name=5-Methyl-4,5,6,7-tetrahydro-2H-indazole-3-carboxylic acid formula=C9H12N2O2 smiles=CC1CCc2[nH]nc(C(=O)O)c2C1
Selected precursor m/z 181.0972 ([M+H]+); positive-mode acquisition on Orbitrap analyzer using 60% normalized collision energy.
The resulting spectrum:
# major (> 30 %)
121.039 [C6H5N2O+],181.097 [C9H13N2O2+],66.034,163.086 [C9H11N2O+]
# moderate (5–30 %)
79.029 [C4H3N2+],91.054,79.054,67.054 [C5H7+]
